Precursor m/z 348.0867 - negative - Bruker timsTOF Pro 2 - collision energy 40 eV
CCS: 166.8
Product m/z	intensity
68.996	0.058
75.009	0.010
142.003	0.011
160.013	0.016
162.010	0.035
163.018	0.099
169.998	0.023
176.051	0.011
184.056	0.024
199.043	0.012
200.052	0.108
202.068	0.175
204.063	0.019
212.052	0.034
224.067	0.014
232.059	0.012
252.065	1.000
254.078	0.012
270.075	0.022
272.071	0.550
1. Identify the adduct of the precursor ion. [M-H]-
2. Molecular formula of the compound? C15H15F4NO4
3. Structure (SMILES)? COCC1(C(=O)O)CCCN1C(=O)c1ccc(F)cc1C(F)(F)F
